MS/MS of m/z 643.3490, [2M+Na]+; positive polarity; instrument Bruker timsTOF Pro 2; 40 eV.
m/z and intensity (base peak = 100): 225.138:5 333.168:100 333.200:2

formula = C18H22N4O
smiles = O=C(Cc1ccn[nH]1)N1CCCC1CN1CCc2ccccc21
